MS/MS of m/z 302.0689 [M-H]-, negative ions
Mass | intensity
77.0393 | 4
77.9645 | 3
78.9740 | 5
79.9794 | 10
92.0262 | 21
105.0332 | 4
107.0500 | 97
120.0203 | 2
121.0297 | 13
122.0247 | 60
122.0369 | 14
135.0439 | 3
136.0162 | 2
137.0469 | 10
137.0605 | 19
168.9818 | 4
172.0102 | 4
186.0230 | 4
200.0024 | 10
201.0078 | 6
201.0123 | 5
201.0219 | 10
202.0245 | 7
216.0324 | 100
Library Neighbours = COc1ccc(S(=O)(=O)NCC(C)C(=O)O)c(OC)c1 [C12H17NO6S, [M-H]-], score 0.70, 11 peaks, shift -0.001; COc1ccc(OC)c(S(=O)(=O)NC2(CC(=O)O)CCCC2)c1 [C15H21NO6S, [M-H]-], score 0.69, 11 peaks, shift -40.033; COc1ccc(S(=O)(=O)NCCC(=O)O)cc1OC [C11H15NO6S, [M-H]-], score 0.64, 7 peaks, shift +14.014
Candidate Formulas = C12H17NO6S (-4.9 ppm), C7H15ClFN5O5 (+5.3 ppm), C11H9F4N5O (+6.1 ppm), C12H15ClFN3O3 (-8.0 ppm), C13H13N5O2S (-9.3 ppm); 46 CHNOPSFCl formulas within 10 ppm
Formula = C12H17NO6S
Smiles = CCC(NS(=O)(=O)c1ccc(OC)cc1OC)C(=O)O
Name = (2R)-2-(2,4-dimethoxybenzenesulfonamido)butanoic acid
Instrument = Bruker timsTOF Pro 2
Collision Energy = 40 eV
Ccs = 177.7
